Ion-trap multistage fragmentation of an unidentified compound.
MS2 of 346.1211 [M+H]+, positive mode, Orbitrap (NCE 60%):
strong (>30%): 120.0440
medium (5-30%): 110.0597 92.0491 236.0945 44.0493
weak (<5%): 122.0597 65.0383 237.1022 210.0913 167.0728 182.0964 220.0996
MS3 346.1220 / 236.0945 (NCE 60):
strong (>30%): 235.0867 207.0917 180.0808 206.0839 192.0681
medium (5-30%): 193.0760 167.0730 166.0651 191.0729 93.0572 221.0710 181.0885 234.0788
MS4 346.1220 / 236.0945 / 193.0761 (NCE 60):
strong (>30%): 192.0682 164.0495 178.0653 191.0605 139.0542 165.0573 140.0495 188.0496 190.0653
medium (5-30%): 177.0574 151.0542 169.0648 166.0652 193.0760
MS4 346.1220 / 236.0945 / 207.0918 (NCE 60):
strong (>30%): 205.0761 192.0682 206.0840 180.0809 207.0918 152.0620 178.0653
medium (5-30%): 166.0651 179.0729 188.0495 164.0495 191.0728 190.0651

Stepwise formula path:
C17H20N3O3S+, minus C2H8NO2S gives C15H12N2O+, minus C2H3O gives C13H9N2+
C17H20N3O3S+, minus C2H8NO2S gives C15H12N2O+, minus CHO gives C14H11N2+
{"formula": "C17H19N3O3S", "smiles": "O=C(c1ccc(C)nc1)N1CCc2ccc(S(=O)(=O)N(C)C)cc21"}
